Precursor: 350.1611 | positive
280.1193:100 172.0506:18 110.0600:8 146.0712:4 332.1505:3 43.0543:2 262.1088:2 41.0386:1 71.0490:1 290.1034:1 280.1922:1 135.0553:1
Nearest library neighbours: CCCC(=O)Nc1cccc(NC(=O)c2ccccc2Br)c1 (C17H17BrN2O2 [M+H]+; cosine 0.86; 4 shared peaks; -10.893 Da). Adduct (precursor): [M+H]+. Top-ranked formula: C19H19N5O2. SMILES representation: CC(C)C(=O)Nc1cccc(NC(=O)c2cccc(-c3ncn[nH]3)c2)c1. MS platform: Orbitrap ID-X. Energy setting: NCE 30.
